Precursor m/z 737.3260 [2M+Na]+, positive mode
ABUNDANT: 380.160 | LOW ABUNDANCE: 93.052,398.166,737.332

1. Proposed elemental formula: C19H23N3O4
2. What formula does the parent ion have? C38H46N6NaO8+
3. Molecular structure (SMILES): CC(C)(C)Cc1nc(-c2cccc(C(=O)N3CCCC3C(=O)O)c2)no1
4. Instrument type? Bruker timsTOF Pro 2
5. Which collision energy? 20/40/60 eV combined
